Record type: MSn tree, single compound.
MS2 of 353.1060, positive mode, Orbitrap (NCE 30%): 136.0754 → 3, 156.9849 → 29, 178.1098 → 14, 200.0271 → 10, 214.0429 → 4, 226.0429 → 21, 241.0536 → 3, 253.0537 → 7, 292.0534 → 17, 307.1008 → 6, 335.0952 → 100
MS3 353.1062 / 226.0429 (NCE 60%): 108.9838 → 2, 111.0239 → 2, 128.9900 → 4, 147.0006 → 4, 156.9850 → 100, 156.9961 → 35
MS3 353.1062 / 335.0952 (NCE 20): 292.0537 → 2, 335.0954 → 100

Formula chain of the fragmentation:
C17H19ClFN2O3+, minus C6H9NO2 gives C11H10ClFNO+
C17H19ClFN2O3+, minus H2O gives C17H17ClFN2O2+
What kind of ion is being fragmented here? [M+H]+. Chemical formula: C17H18ClFN2O3. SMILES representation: O=C(c1c(F)cccc1Cl)N1CCN(CC(O)c2ccco2)CC1.
